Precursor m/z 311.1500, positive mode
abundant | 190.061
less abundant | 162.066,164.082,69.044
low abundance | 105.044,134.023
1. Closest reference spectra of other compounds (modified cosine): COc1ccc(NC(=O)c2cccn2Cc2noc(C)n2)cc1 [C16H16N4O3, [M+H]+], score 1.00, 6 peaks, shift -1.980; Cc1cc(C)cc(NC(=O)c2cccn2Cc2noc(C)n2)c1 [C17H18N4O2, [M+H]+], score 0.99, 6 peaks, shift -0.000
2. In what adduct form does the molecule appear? [M+H]+
3. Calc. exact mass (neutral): 310.1430
4. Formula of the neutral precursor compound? C17H18N4O2
5. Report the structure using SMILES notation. CCc1ccccc1NC(=O)c1cccn1Cc1noc(C)n1
6. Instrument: Orbitrap ID-X
7. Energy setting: NCE 20%
